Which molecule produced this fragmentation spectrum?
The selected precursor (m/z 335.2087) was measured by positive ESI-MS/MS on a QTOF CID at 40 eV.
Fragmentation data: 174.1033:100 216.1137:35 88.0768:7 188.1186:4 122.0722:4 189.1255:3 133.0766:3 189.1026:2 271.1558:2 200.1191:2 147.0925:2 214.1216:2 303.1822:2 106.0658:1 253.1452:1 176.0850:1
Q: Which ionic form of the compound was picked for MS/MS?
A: [M+H]+
Q: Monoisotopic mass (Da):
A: 334.2005
Q: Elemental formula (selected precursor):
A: C17H27N4O3+
Q: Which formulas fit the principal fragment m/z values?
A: 216.1137 C12H14N3O+; 174.1033 C10H12N3+; 88.0768 C4H10NO+
Q: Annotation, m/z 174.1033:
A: C10H12N3+
Q: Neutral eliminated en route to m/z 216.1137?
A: C5H13NO2
Q: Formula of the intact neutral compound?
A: C17H26N4O3
Q: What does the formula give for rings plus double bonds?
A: 7
Q: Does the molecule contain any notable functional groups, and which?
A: amide, methoxy, pyrazole, pyrimidine
Q: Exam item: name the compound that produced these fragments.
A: N-(1,1-dimethoxypropan-2-yl)-3-{2,5,7-trimethylpyrazolo[1,5-a]pyrimidin-6-yl}propanamide
Q: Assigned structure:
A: COC(OC)C(C)NC(=O)CCc1c(C)nc2cc(C)nn2c1C
